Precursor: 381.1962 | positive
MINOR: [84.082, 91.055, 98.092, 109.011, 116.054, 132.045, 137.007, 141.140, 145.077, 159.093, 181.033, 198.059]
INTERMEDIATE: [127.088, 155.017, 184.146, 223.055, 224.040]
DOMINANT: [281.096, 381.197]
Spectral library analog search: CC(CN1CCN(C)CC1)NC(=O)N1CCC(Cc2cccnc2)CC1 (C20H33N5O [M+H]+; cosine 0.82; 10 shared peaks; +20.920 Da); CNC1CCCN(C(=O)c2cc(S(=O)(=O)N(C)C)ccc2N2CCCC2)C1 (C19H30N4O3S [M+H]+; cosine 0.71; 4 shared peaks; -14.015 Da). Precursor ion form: [M+H]+. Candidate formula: C18H28N4O3S. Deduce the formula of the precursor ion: C18H29N4O3S+. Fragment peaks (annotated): 281.096 C13H17N2O3S+, 184.146 C9H18N3O+, 155.017 C7H7O2S+. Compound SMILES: C(=O)(NC(C)CN1CCN(C)CC1)N1CCS(=O)(=O)c2ccccc2C1. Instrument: Bruker timsTOF Pro 2. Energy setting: stepped 20/40/60 eV. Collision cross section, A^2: 182.4.
